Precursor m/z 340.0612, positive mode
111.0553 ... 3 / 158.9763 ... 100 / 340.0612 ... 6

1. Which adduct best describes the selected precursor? [M+H]+
2. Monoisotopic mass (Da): 339.0541
3. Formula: C15H15Cl2N3O2
4. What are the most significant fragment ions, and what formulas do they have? 158.9763 C7H5Cl2+
5. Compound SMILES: CCN(Cc1ccc(Cl)c(Cl)c1)C(=O)c1ccnc(OC)n1
6. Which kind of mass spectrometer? Orbitrap ID-X
7. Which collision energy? 20% (normalized)
